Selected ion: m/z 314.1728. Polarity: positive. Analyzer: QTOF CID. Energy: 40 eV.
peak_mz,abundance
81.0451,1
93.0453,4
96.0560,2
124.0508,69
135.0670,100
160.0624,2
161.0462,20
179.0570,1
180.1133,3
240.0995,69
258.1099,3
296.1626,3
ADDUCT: [M+H]+
NEUTRAL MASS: 313.1651
FRAGMENTS: 240.0995 C11H10N7+, 135.0670 C6H7N4+, 124.0508 C5H6N3O+
FORMULA: C15H19N7O
SMILES: CCC(C)n1nc(NC(=O)c2nc3nccc(C)n3n2)cc1C
NAME: N-[1-(butan-2-yl)-5-methyl-1H-pyrazol-3-yl]-7-methyl-[1,2,4]triazolo[1,5-a]pyrimidine-2-carboxamide
